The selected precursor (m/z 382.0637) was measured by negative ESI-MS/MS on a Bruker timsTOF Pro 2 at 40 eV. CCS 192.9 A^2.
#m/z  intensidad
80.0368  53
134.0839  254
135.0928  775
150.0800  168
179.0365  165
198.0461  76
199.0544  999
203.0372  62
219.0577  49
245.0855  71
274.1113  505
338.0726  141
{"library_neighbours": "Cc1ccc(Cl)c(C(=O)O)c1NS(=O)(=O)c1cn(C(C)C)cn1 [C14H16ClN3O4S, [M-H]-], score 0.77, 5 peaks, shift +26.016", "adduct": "[M-H]-", "candidate_formulas": "C16H18ClN3O4S (+0.8 ppm), C9H24Cl2N5O3PS (-1.2 ppm), C17H14ClN7S (-2.7 ppm), C11H13ClF3N7O3 (-2.8 ppm), C13H22ClN3O4S2 (-8.0 ppm); 169 CHNOPSFCl formulas within 10 ppm", "formula": "C16H18ClN3O4S", "precursor_ion": "C16H17ClN3O4S-", "fragments": "338.0726 C15H17ClN3O2S-; 199.0544 C8H11N2O2S-; 135.0928 C8H11N2-", "rdbe": "9", "smiles": "CC1CCCc2nc(S(=O)(=O)N(C)c3cc(Cl)ccc3C(=O)O)cn21", "name": "4-chloro-2-{N-methyl-5-methyl-5H,6H,7H,8H-imidazo[1,2-a]pyridine-2-sulfonamido}benzoic acid"}
